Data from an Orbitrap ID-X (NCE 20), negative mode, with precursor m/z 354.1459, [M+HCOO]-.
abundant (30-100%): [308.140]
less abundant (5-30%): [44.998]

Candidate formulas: C18H19N3O2 (-0.1 ppm), C11H19N9S (-2.3 ppm), C13H19F4N3O (+4.1 ppm), C11H16FN9O (+4.9 ppm); 14 CHNOPSFCl formulas within 5 ppm. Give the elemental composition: C18H19N3O2. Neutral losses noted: CH2O2 (formic acid from the adduct) to 308.140. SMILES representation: CC(=O)Nc1ccc(C(=O)NCc2ccc(C3CC3)nc2)cc1.
